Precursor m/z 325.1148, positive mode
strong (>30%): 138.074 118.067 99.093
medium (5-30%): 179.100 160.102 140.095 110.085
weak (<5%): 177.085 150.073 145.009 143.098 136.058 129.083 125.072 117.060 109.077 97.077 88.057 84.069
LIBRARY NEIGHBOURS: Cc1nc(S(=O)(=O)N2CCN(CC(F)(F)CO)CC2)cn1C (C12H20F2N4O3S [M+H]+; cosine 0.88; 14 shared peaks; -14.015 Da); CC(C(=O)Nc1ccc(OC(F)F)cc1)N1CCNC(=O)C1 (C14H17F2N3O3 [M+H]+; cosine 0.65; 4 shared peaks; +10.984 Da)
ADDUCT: [M+H]+
CANDIDATE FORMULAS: C11H18F2N4O3S (+2.3 ppm), C9H20F4N4S2 (+3.0 ppm), C8H16F4N4O5 (+5.7 ppm), C13H17ClN6O2 (-8.1 ppm), C9H18ClFN8S (+8.5 ppm); 62 CHNOPSFCl formulas within 10 ppm
FORMULA: C11H18F2N4O3S
FRAGMENTS: 160.102 C7H13FN2O+, 138.074 C5H10F2NO+, 99.093 C5H11N2+
SMILES: Cn1nccc1S(=O)(=O)N1CCN(CC(F)(F)CO)CC1
INSTRUMENT: Bruker timsTOF Pro 2
COLLISION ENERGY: 40 eV
CCS: 168.1
